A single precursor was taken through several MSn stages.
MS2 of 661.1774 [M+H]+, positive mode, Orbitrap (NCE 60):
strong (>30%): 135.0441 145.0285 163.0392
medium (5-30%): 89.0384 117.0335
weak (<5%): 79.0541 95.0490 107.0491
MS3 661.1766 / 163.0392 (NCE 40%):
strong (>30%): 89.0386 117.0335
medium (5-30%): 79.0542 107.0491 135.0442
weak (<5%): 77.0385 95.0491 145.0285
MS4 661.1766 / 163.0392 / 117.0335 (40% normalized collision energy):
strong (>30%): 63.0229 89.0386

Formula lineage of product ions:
C31H33O16+, minus C22H26O13 gives C9H7O3+, minus CH2O2 gives C8H5O+
Empirical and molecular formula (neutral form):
C31H32O16
Which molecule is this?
4-O-(4-Carboxy-3-hydroxy-3-methylbutanoyl)-3,5-di-O-caffeoylquinic acid
2D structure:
CC(O)(CC(=O)O)CC(=O)OC1C(OC(=O)C=Cc2ccc(O)c(O)c2)CC(O)(C(=O)O)CC1OC(=O)C=Cc1ccc(O)c(O)c1
